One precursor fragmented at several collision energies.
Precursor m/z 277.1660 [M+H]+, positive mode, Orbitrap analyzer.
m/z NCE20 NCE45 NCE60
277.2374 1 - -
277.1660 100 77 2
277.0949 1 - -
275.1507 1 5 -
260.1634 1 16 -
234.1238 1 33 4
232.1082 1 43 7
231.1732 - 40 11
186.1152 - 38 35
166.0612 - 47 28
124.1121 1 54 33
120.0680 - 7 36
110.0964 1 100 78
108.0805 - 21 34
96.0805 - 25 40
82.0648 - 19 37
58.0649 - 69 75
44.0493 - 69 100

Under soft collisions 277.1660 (C14H21N4O2+) leads; under hard collisions 44.0493 (C2H6N+) leads.
{"fragments": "260.1634 C14H20N4O+; 234.1238 C12H16N3O2+; 232.1082 C12H14N3O2+; 231.1732 C14H21N3+; 186.1152 C12H14N2+; 166.0612 C7H8N3O2+; 124.1121 C8H14N+; 120.0680 C7H8N2+", "formula": "C14H20N4O2", "smiles": "Cc1nc(N2CC3CCN(C)CC3C2)ccc1[N+](=O)[O-]"}
